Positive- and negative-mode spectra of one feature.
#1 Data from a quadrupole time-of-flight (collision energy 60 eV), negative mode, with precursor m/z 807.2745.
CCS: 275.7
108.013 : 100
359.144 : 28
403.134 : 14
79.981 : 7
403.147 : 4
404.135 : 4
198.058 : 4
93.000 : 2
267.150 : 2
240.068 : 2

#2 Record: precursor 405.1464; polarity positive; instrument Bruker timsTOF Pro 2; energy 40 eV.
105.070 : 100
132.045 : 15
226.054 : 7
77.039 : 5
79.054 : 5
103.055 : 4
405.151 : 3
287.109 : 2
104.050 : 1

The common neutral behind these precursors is 404.1409 from 807.2745 as [2M-H]-, 404.1391 from 405.1464 as [M+H]+.
FORMULA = C20H24N2O5S
FRAGMENTS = from the [M+H]+ precursor, 226.054 C10H12NO3S+, 132.045 C8H6NO+, 105.070 C8H9+, 79.054 C6H7+, 77.039 C6H5+
SMILES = CCS(=O)(=O)NCc1ccc(C(=O)N(CC(=O)O)Cc2ccc(C)cc2)cc1
